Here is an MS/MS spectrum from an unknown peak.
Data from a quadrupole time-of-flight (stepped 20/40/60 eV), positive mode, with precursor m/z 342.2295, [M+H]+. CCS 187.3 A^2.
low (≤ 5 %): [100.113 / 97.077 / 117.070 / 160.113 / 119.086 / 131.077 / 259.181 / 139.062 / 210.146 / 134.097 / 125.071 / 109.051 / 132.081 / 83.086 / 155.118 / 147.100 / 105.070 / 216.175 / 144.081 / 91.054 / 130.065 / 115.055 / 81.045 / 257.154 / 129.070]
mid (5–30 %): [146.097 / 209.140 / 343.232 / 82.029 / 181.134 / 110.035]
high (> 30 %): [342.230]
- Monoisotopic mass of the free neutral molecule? 341.2216
- Any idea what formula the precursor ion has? C19H28N5O+
- Which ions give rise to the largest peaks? 209.140 C10H17N4O+, 181.134 C10H17N2O+, 160.113 C11H14N+, 146.097 C10H12N+, 119.086 C9H11+, 117.070 C9H9+, 110.035 C4H4N3O+, 100.113 C6H14N+
- What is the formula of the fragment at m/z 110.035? C4H4N3O+
- How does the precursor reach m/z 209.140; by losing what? C9H11N
- Molecular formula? C19H27N5O
- Rings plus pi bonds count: 9
- Which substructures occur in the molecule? amide, tertiary amine, benzene ring
- Name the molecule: N-[3,3-dimethyl-1-(1,2,3,4-tetrahydroisoquinolin-2-yl)butan-2-yl]-1-methyl-1H-1,2,3-triazole-4-carboxamide
- Suggested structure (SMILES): Cn1cc(C(=O)NC(CN2CCc3ccccc3C2)C(C)(C)C)nn1
